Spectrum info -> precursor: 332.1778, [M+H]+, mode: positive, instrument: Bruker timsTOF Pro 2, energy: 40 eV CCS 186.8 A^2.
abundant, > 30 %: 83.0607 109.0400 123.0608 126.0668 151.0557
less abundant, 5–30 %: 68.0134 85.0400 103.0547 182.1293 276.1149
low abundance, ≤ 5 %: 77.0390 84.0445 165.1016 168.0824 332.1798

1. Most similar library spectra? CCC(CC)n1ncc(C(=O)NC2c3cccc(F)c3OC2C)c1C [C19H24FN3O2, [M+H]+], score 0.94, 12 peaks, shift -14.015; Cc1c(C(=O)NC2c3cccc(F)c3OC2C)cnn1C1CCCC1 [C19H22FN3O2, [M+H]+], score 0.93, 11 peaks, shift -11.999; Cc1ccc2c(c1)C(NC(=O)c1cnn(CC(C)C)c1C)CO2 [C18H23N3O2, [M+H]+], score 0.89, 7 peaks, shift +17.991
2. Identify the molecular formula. C18H22FN3O2
3. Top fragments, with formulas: 276.1149 C14H15FN3O2+, 182.1293 C9H16N3O+, 151.0557 C9H8FO+, 123.0608 C8H8F+, 109.0400 C5H5N2O+, 103.0547 C8H7+, 83.0607 C4H7N2+
4. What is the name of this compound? N-(7-fluoro-2-methyl-2,3-dihydro-1-benzofuran-3-yl)-5-methyl-1-(2-methylpropyl)-1H-pyrazole-4-carboxamide
5. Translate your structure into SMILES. Cc1c(C(=O)NC2c3cccc(F)c3OC2C)cnn1CC(C)C
